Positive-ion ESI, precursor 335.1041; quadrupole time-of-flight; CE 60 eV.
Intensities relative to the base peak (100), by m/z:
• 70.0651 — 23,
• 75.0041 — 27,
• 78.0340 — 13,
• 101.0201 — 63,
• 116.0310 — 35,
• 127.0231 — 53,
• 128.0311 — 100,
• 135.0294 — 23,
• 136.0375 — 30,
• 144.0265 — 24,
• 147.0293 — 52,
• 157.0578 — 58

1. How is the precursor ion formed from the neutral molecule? [M+H]+
2. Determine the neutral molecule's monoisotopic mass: 334.0963
3. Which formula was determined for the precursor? C14H18F3N2O2S+
4. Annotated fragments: 128.0311 C6H4F2N+; 78.0340 C5H4N+; 70.0651 C4H8N+
5. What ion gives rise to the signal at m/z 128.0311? C6H4F2N+
6. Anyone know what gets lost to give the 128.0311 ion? C8H14FNO2S
7. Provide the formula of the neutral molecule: C14H17F3N2O2S
8. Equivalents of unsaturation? 6
9. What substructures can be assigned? sulfonamide; pyridine; trifluoromethyl
10. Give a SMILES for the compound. CN(CC1CC=CCC1)S(=O)(=O)c1ccc(C(F)(F)F)nc1
